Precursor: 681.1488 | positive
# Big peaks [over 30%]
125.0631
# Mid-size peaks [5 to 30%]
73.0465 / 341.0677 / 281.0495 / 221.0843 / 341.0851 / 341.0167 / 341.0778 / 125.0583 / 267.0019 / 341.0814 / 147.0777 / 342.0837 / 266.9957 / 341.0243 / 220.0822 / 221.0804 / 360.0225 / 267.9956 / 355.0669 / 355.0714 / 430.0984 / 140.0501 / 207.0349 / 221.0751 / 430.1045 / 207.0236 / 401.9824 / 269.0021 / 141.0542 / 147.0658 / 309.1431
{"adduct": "[2M+H]+", "formula": "C15H14F2N2O3S", "smiles": "CC(=O)Nc1cc(S(=O)(=O)Nc2cc(C)ccc2F)ccc1F", "instrument": "Bruker timsTOF Pro 2", "collision_energy": "20/40/60 eV combined", "ccs": "244.5"}
